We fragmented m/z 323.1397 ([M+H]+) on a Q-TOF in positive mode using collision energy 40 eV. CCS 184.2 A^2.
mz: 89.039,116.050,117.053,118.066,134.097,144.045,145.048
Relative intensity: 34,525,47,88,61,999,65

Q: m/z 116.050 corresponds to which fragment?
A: C8H6N+
Q: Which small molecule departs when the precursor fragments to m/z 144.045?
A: C10H13NO2
Q: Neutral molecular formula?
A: C19H18N2O3
Q: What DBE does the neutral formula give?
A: 12
Q: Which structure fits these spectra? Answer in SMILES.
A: CC(C)(C(=O)O)c1ccc(NC(=O)c2cccc3cc[nH]c23)cc1
Q: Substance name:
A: 2-[4-(1H-indole-7-amido)phenyl]-2-methylpropanoic acid
